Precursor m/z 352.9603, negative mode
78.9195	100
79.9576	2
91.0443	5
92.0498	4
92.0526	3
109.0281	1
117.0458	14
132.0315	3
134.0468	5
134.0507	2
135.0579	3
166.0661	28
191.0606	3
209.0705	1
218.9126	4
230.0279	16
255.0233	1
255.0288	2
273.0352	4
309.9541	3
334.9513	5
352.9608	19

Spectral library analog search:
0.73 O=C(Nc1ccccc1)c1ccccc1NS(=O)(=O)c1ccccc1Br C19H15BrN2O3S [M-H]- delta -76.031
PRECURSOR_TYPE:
[M-H]-
Anyone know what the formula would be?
C13H11BrN2O3S
Annotated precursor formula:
C13H10BrN2O3S-
Can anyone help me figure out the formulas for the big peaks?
230.0279 C12H8NO2S-; 117.0458 C7H5N2-; 78.9195 Br-
List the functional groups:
amide; aniline nitrogen; sulfonamide; benzene ring; aryl bromide
Connectivity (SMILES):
NC(=O)c1ccccc1NS(=O)(=O)c1ccccc1Br
MS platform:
Bruker timsTOF Pro 2
Energy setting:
40 eV
Collision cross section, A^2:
163.7
